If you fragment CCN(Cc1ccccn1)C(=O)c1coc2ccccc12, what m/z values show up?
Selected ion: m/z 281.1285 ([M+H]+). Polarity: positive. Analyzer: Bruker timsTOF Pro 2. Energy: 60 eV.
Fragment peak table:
63.0235; 2 = C5H3+ / 89.0390; 100 = C7H5+ / 117.0342; 11 = C8H5O+ / 145.0294; 65 = C9H5O2+
CCS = 164.9
